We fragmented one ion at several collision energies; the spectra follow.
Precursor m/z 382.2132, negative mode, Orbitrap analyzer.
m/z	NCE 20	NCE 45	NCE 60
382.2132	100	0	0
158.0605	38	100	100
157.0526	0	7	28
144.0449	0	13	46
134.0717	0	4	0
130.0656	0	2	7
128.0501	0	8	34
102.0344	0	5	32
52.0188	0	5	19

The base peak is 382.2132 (C22H28N3O3-) when the collision energy is low and 158.0605 (C10H8NO-) when it is high.
1. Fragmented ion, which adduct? [M-H]-
2. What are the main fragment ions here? 158.0605 C10H8NO-, 157.0526 C10H7NO-, 144.0449 C9H6NO-, 128.0501 C9H6N-, 52.0188 C3H2N-
3. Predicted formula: C22H29N3O3
4. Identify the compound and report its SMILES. O=C(Cn1ccc(=O)c2ccccc21)NCC1(N2CCOCC2)CCCCC1
